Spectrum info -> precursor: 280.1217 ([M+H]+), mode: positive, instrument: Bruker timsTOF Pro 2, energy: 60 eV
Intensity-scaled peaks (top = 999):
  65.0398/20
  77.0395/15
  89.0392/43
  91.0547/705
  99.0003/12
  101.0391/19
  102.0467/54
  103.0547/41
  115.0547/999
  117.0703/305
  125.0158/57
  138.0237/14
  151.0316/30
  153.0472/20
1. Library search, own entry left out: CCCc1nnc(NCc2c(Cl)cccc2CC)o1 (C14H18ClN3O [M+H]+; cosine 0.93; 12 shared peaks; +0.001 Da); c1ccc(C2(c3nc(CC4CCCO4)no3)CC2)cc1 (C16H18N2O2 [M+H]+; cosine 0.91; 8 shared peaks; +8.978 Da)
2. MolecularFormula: C14H18ClN3O
3. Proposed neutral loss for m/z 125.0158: C7H13N3O
4. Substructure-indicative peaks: 125.0158 = chlorobenzyl, 91.0547 = benzyl/tropylium
5. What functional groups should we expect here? benzene ring, aryl chloride
6. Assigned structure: c1(CC)cccc(Cl)c1CNc1nnc(C(C)C)o1
